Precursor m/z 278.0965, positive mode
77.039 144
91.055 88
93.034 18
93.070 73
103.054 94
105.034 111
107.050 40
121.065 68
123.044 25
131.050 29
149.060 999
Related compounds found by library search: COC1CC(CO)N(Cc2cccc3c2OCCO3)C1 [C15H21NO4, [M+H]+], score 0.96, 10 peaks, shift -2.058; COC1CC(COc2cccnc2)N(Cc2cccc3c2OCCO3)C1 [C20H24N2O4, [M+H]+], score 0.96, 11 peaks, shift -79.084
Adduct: [M+H]+
Formulas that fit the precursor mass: C13H15N3O2S (+2.6 ppm), C8H16ClN7S (+5.7 ppm), C15H13F2NO2 (-8.0 ppm); 31 CHNOPSFCl formulas within 10 ppm
Elemental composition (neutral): C13H15N3O2S
What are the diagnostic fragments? 91.055 = benzyl/tropylium; 77.039 = phenyl
Write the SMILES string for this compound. CCc1nsc(NCc2cccc3c2OCCO3)n1
Q: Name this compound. N-[(2,3-dihydro-1,4-benzodioxin-5-yl)methyl]-3-ethyl-1,2,4-thiadiazol-5-amine
MS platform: Bruker timsTOF Pro 2
CE: 40 eV
CCS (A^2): 158.9
